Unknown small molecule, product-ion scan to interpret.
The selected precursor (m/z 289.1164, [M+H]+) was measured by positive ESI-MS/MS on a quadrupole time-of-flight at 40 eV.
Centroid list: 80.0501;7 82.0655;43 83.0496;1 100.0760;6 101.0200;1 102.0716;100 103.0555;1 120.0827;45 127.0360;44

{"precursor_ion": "C13H16F3N2O2+", "formula": "C13H15F3N2O2", "smiles": "O=C(NCc1ccc(F)c(F)c1)N1CC(F)CC1CO"}
